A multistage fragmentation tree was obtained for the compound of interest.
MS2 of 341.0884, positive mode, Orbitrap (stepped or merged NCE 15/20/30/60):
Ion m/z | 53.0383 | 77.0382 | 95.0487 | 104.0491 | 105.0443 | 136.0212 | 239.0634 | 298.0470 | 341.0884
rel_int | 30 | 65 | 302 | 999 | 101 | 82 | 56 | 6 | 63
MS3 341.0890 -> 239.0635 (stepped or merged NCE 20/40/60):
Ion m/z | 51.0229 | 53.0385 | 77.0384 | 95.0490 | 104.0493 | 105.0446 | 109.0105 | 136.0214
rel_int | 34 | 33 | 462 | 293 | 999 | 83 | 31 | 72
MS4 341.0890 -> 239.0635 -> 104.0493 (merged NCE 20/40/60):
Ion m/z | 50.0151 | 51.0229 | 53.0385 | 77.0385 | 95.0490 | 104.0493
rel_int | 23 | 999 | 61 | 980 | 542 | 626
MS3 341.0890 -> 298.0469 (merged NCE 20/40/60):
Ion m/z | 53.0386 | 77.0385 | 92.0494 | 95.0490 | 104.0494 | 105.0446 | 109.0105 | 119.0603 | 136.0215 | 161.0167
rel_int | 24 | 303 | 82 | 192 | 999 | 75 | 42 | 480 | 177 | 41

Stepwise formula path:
C17H17N4S2+ -(C3H6N2S)-> C14H11N2S+ -(C7H5NS)-> C7H6N+
C17H17N4S2+ -(C2H5N)-> C15H12N3S2+
1. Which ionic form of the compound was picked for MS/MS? [M+H]+
2. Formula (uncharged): C17H16N4S2
3. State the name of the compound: 4,5-bis(phenylimino)-1,3-dithiolan-2-one dimethylhydrazone
4. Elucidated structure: CN(C)N=C1SC(=Nc2ccccc2)C(=Nc2ccccc2)S1
